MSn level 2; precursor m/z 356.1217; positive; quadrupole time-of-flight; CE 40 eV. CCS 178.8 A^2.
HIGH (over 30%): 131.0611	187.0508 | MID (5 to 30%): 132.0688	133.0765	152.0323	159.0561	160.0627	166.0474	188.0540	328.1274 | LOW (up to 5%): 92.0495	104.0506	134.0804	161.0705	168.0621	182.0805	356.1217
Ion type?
[M+H]+
What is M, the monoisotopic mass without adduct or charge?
355.1144
Precursor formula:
C16H17F3N3O3+
Product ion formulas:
328.1274 C15H17F3N3O2+, 166.0474 C6H7F3NO+, 152.0323 C5H5F3NO+, 133.0765 C8H9N2+
m/z 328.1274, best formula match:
C15H17F3N3O2+
Parent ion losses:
CO (carbon monoxide) to 328.1274
Formula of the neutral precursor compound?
C16H16F3N3O3
Which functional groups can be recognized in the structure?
amide; benzene ring; morpholine; trifluoromethyl
Translate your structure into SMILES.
CC1OCCN(C(=O)Cn2c(=O)cnc3ccccc32)C1C(F)(F)F
